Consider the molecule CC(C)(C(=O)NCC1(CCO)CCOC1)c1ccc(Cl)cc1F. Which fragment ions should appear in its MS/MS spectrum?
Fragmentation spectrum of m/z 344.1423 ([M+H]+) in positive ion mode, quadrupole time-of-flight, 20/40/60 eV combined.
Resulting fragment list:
128.1078 6 C7H14NO+
143.0066 100
171.0383 92 C9H9ClF+
326.1325 16 C17H22ClFNO2+
344.1433 98 C17H24ClFNO3+
CCS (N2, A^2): 173.6
